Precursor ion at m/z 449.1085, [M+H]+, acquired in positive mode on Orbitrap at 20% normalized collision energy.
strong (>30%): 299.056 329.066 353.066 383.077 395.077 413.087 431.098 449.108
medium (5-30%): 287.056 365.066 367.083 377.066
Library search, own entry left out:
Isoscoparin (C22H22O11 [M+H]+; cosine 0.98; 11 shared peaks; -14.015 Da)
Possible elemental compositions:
C21H20O11 (+1.5 ppm), C19H23Cl2F5O2 (+3.8 ppm), C25H18ClFN2O3 (+5.0 ppm); 176 CHNOPSFCl formulas within 5 ppm
Give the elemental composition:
C21H20O11
Looking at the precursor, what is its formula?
C21H21O11+
Write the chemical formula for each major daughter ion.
383.077 C20H15O8+; 353.066 C19H13O7+; 329.066 C17H13O7+
What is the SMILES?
O=c1cc(-c2ccc(O)c(O)c2)oc2c(C3OC(CO)C(O)C(O)C3O)c(O)cc(O)c12
Identify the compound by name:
Orientin
Organisms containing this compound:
Passiflora incarnata, Vitex polygama and others
